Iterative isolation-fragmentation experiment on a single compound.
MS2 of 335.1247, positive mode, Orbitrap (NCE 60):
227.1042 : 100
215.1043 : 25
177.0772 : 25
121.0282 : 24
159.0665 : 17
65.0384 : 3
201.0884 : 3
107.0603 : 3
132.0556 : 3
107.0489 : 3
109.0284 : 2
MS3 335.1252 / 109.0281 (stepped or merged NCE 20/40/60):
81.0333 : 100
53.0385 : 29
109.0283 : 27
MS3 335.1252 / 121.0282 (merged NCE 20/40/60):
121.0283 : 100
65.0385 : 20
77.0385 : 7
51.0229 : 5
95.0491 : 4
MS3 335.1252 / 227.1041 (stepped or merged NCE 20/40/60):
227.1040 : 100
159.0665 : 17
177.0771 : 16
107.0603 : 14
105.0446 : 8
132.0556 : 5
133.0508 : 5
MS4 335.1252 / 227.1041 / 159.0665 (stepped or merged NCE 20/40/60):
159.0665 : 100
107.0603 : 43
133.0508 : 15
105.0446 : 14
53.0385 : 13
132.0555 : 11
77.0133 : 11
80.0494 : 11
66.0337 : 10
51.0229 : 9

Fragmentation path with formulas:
C17H15N6O2+, minus C11H10N6 gives C6H5O2+
C17H15N6O2+, minus C10H10N6 gives C7H5O2+
C17H15N6O2+, minus C6H4O2 gives C11H11N6+
{"adduct": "[M+H]+", "formula": "C17H14N6O2", "smiles": "c1cccc2c1OC(c1nc3nccc(-c4ccnn4C)n3n1)CO2"}
